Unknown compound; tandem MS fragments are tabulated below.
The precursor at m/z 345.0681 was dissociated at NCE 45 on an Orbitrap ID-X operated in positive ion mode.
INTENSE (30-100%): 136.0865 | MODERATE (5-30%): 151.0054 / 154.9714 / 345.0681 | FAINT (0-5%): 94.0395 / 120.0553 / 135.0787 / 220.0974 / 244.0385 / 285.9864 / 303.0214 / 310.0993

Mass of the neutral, [M+H]+ basis: 345.0681 - 1.0073 = 344.0608 Da
Exam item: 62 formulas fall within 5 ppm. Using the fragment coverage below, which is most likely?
C8H12F3N6O4P -0.4 ppm, 93%
C15H13ClN6S -0.8 ppm, 96%
C13H9FN8OS +1.2 ppm, 93%
C9H14F2N4O6S +1.8 ppm, 94%
C10H10F2N8O2S -2.1 ppm, 93%
Equal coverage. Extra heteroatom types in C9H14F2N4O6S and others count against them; C15H13ClN6S stands (-0.8 ppm, RDBE 12).
Major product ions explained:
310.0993 C15H14N6S+, loss of a chlorine radical (Cl)
303.0214 C12H8ClN6S+, loss of propene (C3H6)
Cleaved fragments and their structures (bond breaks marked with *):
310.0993 *c1ccccc1-c1nn2c(-c3cc(C(C)C)[nH]n3)nnc2s1
303.0214 *c1cc(-c2nnc3sc(-c4ccccc4Cl)nn23)n[nH]1
The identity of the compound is CC(C)c1cc(-c2nnc3sc(-c4ccccc4Cl)nn23)n[nH]1, formula C15H13ClN6S.
